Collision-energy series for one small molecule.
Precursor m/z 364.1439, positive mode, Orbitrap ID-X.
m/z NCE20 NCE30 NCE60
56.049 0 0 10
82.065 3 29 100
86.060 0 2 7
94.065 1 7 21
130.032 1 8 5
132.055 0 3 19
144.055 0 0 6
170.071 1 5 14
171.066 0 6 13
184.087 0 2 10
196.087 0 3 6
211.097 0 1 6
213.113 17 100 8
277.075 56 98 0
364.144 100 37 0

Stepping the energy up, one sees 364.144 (C16H22N5O3S+) lose its lead to 82.065 (C5H8N+).
- Identify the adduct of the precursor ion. [M+H]+
- Chemical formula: C16H21N5O3S
- Any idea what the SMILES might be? N#Cc1ccc(N2CC3CCN(S(=O)(=O)N4CCOCC4)C3C2)nc1
